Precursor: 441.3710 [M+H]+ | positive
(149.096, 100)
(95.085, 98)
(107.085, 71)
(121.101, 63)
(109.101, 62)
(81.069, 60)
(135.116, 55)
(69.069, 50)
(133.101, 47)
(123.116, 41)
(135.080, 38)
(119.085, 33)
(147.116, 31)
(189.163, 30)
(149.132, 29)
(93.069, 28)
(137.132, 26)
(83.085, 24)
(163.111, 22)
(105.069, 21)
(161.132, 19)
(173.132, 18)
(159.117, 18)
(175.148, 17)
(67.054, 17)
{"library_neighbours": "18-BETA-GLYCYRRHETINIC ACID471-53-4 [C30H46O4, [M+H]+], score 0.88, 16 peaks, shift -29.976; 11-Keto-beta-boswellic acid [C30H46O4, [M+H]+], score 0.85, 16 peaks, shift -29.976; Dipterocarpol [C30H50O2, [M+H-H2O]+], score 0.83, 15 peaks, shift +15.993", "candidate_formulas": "C25H48F4O (-0.9 ppm), C28H47F3 (+1.7 ppm), C30H48O2 (-3.9 ppm); 7 CHNOPSFCl formulas within 5 ppm", "formula": "C30H48O2", "fragments": "149.096 C10H13O+, 121.101 C9H13+, 109.101 C8H13+, 107.085 C8H11+, 95.085 C7H11+", "class": "Prenol lipids", "smiles": "CC1CCC2(C)CCC3(C)C(=CC(=O)C4C5(C)CCC(O)C(C)(C)C5CCC43C)C2C1C", "name": "neoilexonol", "reported_from": "Ilex goshiensis, Ilex buergeri", "instrument": "Orbitrap ID-X", "collision_energy": "60% (normalized)"}
